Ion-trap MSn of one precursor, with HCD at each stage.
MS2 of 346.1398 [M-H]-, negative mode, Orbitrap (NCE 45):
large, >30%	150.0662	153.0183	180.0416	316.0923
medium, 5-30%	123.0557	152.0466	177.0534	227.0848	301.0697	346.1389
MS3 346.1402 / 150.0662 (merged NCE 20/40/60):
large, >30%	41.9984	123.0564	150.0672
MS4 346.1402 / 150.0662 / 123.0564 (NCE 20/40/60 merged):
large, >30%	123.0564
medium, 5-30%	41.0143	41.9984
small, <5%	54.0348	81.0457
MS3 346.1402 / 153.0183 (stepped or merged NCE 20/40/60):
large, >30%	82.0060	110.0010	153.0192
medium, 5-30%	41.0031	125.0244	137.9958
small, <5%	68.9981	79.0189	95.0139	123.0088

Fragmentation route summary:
C17H20N3O5-, minus C10H12O4 gives C7H8N3O-, minus CHN gives C6H7N2O-
Formula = C17H21N3O5
Smiles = COc1cc(C(=O)NCc2nc(=O)c(C)c(C)[nH]2)cc(OC)c1OC
